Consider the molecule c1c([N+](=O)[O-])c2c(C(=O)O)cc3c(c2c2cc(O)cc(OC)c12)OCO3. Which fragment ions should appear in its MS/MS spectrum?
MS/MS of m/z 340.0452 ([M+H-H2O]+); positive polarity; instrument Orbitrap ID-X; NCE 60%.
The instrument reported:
[167.036] 21; [169.052] 17; [195.032] 18; [253.037] 100; [281.032] 39
